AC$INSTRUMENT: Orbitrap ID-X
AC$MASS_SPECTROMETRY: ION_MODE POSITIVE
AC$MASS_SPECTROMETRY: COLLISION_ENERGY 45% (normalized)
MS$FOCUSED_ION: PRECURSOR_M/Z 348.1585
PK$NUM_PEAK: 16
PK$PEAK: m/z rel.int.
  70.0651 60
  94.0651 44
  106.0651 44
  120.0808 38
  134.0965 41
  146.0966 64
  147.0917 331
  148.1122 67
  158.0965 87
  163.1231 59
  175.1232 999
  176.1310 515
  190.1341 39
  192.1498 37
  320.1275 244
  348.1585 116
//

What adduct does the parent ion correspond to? [M+H]+
Composition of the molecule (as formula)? C17H22ClN5O
What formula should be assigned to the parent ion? C17H23ClN5O+
Main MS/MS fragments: 320.1275 C15H19ClN5O+; 176.1310 C11H16N2+; 175.1232 C11H15N2+; 158.0965 C11H12N+; 147.0917 C9H11N2+
Groups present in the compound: pyridine, pyrrolidine, pyrimidine, aryl chloride
Tentative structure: CCOc1nc(NCc2cc(C)nc(N3CCCC3)c2)ncc1Cl
